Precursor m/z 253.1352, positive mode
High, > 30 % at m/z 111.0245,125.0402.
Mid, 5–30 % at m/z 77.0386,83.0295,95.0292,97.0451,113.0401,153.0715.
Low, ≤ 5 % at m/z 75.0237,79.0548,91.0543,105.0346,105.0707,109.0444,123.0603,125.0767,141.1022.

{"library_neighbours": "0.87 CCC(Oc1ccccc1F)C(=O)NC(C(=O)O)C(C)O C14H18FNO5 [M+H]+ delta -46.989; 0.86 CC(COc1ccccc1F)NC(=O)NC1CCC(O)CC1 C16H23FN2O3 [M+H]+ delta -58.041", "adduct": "[M+H]+", "neutral_mass": "252.1274", "formula": "C13H17FN2O2", "fragments": "153.0715 C9H10FO+, 125.0402 C7H6FO+, 111.0245 C6H4FO+, 97.0451 C6H6F+, 83.0295 C5H4F+", "diagnostic_ions": "77.0386 = phenyl", "rdbe": "6", "smiles": "C=CCNC(=O)NC(C)COc1ccccc1F", "instrument": "Bruker timsTOF Pro 2", "collision_energy": "40 eV", "ccs": "155.2"}
